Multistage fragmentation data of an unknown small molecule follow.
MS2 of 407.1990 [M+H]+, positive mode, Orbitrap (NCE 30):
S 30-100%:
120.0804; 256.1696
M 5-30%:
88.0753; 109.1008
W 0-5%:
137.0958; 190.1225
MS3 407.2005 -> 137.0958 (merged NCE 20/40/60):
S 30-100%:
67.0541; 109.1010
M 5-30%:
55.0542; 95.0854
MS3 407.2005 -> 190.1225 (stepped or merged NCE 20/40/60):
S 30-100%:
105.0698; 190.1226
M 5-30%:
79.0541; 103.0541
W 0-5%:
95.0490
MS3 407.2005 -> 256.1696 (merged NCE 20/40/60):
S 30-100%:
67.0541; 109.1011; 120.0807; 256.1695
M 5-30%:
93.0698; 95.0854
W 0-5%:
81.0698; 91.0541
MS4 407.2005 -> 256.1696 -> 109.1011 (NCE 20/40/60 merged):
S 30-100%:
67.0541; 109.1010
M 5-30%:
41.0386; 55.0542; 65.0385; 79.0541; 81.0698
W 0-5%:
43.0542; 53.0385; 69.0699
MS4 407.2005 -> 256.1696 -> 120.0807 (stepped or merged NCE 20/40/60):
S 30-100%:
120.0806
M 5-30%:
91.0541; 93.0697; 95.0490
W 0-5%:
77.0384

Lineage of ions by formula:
C21H31N2O4S+ -(C12H18N2O3S)-> C9H13O+
C21H31N2O4S+ -(C9H15NO3S)-> C12H16NO+
C21H31N2O4S+ -(C4H9NO3S)-> C17H22NO+ -(C9H9NO)-> C8H13+
C21H31N2O4S+ -(C4H9NO3S)-> C17H22NO+ -(C9H12O)-> C8H10N+
Anyone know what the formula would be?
C21H30N2O4S
Molecular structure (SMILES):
O=C(CC1CC2CCC1C2)NCc1ccccc1CS(=O)(=O)N1CCOCC1
